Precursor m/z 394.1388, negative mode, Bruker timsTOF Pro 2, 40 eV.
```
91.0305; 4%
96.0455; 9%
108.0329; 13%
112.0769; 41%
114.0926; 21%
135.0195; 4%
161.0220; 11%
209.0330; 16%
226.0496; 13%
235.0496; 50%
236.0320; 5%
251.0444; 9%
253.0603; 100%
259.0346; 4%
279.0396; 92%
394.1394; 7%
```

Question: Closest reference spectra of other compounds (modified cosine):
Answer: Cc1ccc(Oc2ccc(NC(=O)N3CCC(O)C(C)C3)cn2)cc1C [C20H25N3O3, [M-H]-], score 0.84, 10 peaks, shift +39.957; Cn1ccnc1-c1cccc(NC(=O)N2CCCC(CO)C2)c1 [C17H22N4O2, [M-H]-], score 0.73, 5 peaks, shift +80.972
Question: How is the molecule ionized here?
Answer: [M-H]-
Question: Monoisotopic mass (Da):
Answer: 395.1457
Question: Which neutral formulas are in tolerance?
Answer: C13H28ClF2N3O4S (+0.9 ppm), C19H20F3N3O3 (+1.0 ppm), C22H22FN3OS (-1.7 ppm), C13H22FN5O8 (+2.1 ppm), C19H23ClF5N (+5.5 ppm); 126 CHNOPSFCl formulas within 10 ppm
Question: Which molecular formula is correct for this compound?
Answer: C19H20F3N3O3
Question: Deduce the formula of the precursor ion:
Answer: C19H19F3N3O3-
Question: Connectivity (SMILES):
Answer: CN(CC1CC(O)C1)C(=O)Nc1ccc(Oc2ccc(C(F)(F)F)cc2)nc1
